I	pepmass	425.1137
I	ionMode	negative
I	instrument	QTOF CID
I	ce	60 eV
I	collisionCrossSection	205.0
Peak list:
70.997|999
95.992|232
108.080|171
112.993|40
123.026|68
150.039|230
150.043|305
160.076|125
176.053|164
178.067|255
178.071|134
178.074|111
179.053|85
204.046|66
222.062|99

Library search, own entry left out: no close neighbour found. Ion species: [M-H]-. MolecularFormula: C20H21F3N2O3S. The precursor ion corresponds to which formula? C20H20F3N2O3S-. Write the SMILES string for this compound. COC(=O)C1(NC(=O)Cc2csc(-c3ccc(C(F)(F)F)cc3)n2)CCCCC1.
